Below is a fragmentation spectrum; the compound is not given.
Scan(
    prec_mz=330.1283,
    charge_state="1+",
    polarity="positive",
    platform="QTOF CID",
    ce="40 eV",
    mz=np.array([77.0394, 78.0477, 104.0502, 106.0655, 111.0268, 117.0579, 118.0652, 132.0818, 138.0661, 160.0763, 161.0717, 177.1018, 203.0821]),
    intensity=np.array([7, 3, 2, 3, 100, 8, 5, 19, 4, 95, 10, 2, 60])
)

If [M+H]+ is correct, the neutral compound is 330.1283 - 1.0073 = 329.1210 Da.
Elemental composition C17H19N3O2S (+3.7 ppm, RDBE 10), picked from 52 formulas within 10 ppm.
Taking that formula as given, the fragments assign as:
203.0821 C11H11N2O2+, loss of C6H9NS
161.0717 C9H9N2O+, loss of C8H11NOS
160.0763 C10H10NO+, loss of C7H10N2OS
138.0661 C6H8N3O+, loss of C11H12OS
132.0818 C9H10N+, loss of C8H10N2O2S
118.0652 C8H8N+, loss of C9H12N2O2S
117.0579 C8H7N+, loss of C9H13N2O2S
111.0268 C6H7S+, loss of C11H13N3O2
77.0394 C6H5+, loss of C11H15N3O2S; phenyl
Formula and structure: C17H19N3O2S; Cc1ccc(CNC(=O)NC2CC(=O)N(c3ccccc3)C2)s1
